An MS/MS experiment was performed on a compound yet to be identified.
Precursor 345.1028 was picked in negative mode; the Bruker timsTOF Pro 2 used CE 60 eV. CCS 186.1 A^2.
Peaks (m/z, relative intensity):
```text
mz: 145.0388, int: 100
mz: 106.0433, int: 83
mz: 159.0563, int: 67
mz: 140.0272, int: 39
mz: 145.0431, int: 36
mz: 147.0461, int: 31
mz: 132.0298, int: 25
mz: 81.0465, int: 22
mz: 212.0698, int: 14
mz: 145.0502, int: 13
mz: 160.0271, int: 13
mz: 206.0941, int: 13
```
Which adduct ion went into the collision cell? [M-H]-. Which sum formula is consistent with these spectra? C16H18N4O3S. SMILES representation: Cc1cc(N)nc(SCC(=O)Nc2ccc3c(c2)OCCCO3)n1.
